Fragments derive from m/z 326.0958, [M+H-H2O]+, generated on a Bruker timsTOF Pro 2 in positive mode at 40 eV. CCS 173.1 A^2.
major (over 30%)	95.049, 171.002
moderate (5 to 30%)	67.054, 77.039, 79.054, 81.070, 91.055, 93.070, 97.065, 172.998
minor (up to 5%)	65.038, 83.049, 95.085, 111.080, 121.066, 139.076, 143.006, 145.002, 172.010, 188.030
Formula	C16H19ClFNO4
Precursor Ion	C16H18ClFNO3+
Smiles	Cc1ccc(C(=O)NCC(C(=O)O)C2CCOCC2)c(F)c1Cl
